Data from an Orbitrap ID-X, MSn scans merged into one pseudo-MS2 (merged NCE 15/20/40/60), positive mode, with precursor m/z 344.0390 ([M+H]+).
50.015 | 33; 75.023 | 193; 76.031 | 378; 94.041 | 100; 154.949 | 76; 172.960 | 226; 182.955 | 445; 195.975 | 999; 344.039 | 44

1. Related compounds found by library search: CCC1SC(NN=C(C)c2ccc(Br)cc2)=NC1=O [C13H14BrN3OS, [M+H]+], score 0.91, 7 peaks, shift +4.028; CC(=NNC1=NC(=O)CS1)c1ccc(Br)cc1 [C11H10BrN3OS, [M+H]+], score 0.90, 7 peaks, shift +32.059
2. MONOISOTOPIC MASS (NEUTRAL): 343.0320
3. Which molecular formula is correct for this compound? C16H14BrN3O
4. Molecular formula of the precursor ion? C16H15BrN3O+
5. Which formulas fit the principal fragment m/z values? 195.975 C8H7BrN+, 76.031 C6H4+, 75.023 C6H3+
6. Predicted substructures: nitrile, benzene ring, pyridine, aryl bromide
7. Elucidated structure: Brc1ccc(C(C)=Nn2c(C)cc(C)c(C#N)c2=O)cc1
